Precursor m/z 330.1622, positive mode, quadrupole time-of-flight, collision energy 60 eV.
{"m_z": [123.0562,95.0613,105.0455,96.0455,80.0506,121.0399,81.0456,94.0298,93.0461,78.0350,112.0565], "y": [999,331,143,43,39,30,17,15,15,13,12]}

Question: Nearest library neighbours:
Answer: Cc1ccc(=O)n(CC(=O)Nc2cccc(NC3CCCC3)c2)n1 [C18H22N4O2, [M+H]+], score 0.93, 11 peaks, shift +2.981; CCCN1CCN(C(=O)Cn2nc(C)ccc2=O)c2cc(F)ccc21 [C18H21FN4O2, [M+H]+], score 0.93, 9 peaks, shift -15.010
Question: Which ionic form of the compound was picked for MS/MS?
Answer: [M+H]+
Question: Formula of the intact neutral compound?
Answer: C18H20FN3O2
Question: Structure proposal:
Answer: C1CCC(N(C(=O)Cn2nc(C)ccc2=O)c2ccc(F)cc2)C1
